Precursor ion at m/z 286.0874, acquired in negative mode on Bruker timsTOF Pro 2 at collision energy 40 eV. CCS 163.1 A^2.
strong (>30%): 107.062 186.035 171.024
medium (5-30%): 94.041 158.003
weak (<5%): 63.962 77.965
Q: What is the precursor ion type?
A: [M-H]-
Q: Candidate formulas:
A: C11H17N3O4S (+2.4 ppm), C8H16ClF2N5O2 (-4.8 ppm), C8H15F2N3O6 (+6.2 ppm); 37 CHNOPSFCl formulas within 10 ppm
Q: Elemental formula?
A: C11H17N3O4S
Q: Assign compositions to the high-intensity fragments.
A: 186.035 C6H8N3O2S-, 171.024 C6H7N2O2S-, 158.003 C4H4N3O2S-, 107.062 C6H7N2-
Q: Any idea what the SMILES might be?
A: CC(C)C(NS(=O)(=O)c1cnc2n1CCC2)C(=O)O
